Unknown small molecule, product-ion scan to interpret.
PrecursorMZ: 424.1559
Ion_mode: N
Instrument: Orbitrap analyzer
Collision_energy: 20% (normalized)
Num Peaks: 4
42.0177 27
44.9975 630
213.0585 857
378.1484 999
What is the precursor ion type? [M+HCOO]-. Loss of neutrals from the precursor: CH2O2 (formic acid from the adduct) to 378.1484. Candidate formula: C18H23ClFN5O. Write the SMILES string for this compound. CC(C)Cn1cc(NC(=O)N2CCN(c3ccc(F)cc3Cl)CC2)cn1.
